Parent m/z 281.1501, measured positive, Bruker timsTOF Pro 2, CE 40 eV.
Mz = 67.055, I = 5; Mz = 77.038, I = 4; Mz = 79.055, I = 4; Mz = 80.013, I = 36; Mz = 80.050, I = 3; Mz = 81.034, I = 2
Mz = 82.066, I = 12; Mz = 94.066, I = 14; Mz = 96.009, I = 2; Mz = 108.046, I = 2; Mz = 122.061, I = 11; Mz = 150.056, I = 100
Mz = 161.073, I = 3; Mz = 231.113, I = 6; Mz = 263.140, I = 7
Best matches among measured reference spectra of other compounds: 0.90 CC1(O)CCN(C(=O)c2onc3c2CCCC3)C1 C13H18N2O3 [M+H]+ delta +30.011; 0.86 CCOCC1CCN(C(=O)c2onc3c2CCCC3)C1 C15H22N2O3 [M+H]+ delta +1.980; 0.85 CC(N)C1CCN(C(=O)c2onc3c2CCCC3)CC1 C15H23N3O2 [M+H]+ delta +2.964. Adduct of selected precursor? [M+H]+. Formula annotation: C14H20N2O4. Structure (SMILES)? COC1CC(CO)N(C(=O)c2onc3c2CCCC3)C1.
